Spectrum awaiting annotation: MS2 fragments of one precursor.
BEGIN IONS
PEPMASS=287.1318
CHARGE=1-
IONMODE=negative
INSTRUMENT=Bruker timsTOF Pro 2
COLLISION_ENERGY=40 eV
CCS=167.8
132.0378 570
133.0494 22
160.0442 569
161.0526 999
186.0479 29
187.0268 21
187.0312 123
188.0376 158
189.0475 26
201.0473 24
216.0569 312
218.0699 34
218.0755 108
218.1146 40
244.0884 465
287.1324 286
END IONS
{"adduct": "[M-H]-", "precursor_ion": "C15H16FN4O-", "formula": "C15H17FN4O", "groups": "amide; secondary amine; benzene ring; pyrrolidine; pyrazole; aryl fluoride", "smiles": "CN(C(=O)c1c[nH]nc1-c1ccc(F)cc1)C1CCNC1"}
